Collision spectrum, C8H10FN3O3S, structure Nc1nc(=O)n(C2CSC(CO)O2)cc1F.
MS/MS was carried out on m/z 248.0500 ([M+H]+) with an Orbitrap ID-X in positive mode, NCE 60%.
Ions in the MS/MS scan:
44.9792, int 14.8 <CHS+>
46.9948, int 3.2 <CH3S+>
61.0104, int 4.3 <C2H5S+>
73.0103, int 11.4 <C3H5S+>
85.0193, int 2.8 <C3H2FN2+>
87.0349, int 11.1 <C3H4FN2+>
112.0302, int 3.6 <C4H3FN3+>
113.0142, int 30.0 <C4H2FN2O+>
130.0408, int 100.0 <C4H5FN3O+>
